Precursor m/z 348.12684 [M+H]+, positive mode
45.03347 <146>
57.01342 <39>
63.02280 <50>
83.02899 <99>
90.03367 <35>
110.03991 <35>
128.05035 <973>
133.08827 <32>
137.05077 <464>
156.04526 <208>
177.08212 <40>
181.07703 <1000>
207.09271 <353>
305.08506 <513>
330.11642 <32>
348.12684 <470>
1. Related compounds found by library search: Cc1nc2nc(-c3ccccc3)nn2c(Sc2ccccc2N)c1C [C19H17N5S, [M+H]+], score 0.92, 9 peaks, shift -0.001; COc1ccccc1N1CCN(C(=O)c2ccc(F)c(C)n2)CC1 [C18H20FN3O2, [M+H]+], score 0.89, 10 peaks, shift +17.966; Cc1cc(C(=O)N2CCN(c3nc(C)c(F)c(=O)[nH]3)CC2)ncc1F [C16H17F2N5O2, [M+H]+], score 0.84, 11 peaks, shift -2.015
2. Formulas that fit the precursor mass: C10H23ClFN5O3S (+0.4 ppm), C18H19ClFN3O (-1.5 ppm), C12H27Cl2N3O2S (-1.6 ppm); 34 CHNOPSFCl formulas within 5 ppm
3. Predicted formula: C18H19ClFN3O
4. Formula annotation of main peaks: 305.08506 C16H15ClFN2O+; 207.09271 C11H12FN2O+; 181.07703 C9H10FN2O+; 177.08212 C10H10FN2+; 137.05077 C7H6FN2+
5. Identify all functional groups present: amide; aniline nitrogen; benzene ring; pyridine; piperazine; aryl fluoride; aryl chloride
6. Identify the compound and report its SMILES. C1CN(c2cc(Cl)ccc2C)CCN1C(=O)c1cc(C)c(F)cn1
7. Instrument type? Orbitrap ID-X, MSn scans merged into one pseudo-MS2
8. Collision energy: merged NCE 20/30/40/60
